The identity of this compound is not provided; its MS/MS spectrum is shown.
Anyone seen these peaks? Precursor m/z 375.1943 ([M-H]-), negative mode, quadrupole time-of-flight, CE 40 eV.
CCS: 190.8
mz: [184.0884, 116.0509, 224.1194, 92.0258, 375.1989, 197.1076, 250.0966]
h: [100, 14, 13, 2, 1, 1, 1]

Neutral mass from [M-H]-: 375.1943 + 1.0073 = 376.2016 Da.
Taking C21H24N6O from the 61 candidates at 10 ppm (+1.1 ppm error, RDBE 13).
Key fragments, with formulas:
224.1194 C14H14N3-, loss of C7H9N3O
184.0884 C11H10N3-, loss of C10H13N3O
116.0509 C8H6N-, loss of C13H17N5O
Substructures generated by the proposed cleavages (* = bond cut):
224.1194 *CCC(*)Nc1ccnc(Cc2ccccc2)n1
184.0884 *Nc1ccnc(Cc2ccccc2)n1
Assigned: (5R,6S)-5-[(2-benzylpyrimidin-4-yl)amino]-6-(1-ethyl-1H-pyrazol-4-yl)piperidin-2-one / C21H24N6O / CCn1cc(C2NC(=O)CCC2Nc2ccnc(Cc3ccccc3)n2)cn1
